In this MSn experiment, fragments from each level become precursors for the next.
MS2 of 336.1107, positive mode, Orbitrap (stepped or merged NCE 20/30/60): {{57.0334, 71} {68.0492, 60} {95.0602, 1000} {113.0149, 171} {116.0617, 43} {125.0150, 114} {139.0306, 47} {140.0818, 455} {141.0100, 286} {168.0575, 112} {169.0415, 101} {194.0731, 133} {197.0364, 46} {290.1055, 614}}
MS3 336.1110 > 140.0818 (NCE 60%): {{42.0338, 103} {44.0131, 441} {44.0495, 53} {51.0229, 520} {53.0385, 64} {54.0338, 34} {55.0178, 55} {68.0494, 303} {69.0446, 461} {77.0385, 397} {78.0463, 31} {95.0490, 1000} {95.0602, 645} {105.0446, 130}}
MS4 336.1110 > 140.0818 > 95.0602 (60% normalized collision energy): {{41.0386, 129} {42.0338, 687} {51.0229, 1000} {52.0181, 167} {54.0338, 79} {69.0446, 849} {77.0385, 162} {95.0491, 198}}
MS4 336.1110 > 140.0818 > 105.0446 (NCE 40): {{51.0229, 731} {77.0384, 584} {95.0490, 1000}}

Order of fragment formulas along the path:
C16H19ClN3O3+ -(C10H9ClO2)-> C6H10N3O+ -(CH3NO)-> C5H7N2+
C16H19ClN3O3+ -(C10H9ClO2)-> C6H10N3O+ -(H5NO)-> C6H5N2+
Adduct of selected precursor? [M+H]+. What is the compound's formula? C16H18ClN3O3. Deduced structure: CCC(NC(=O)C(C)n1cccn1)(C(=O)O)c1ccc(Cl)cc1.
